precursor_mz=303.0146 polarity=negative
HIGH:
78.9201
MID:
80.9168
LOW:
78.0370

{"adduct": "[M-H]-", "formula": "C14H13BrN2O", "precursor_ion": "C14H12BrN2O-", "fragments": "78.9201 Br-", "diagnostic_ions": "78.9201 = bromide", "smiles": "CC(NC(=O)c1cccnc1)c1cccc(Br)c1", "instrument": "Bruker timsTOF Pro 2", "collision_energy": "60 eV", "ccs": "164.3"}
